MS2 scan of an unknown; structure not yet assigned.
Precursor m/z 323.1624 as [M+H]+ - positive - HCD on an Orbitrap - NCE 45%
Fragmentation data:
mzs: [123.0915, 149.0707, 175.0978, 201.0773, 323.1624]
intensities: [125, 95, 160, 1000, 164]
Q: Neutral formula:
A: C17H18N6O
Q: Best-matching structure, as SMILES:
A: CC(C)c1ncncc1C(=O)Nc1cccc(-c2nncn2C)c1
